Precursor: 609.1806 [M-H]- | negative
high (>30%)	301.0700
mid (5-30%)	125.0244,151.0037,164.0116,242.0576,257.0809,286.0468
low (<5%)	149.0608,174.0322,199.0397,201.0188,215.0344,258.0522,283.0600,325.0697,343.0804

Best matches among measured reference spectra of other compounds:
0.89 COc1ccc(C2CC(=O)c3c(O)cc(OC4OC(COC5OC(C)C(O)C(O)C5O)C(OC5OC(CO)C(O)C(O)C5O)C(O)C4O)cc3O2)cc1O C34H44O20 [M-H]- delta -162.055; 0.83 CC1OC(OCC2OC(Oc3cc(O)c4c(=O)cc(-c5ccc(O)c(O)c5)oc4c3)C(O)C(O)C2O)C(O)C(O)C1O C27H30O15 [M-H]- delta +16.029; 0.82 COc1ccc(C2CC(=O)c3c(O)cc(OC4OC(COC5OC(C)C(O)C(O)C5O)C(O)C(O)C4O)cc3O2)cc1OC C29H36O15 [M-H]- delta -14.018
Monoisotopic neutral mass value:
610.1898
So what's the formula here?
C28H34O15
What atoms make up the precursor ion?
C28H33O15-
Rings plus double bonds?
12
Which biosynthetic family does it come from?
Shikimates and Phenylpropanoids > Flavonoids > Flavanones
Predicted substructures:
ketone; phenol; alcohol; methoxy; glycoside; benzene ring
What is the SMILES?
Oc1cc(OC2OC(CO)C(O)C(O)C2OC2OC(C)C(O)C(O)C2O)cc2c1C(=O)CC(c1ccc(OC)c(O)c1)O2
Which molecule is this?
Neohesperidin
In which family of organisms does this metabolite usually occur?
Rutaceae
Which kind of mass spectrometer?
Orbitrap ID-X
Collision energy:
NCE 45
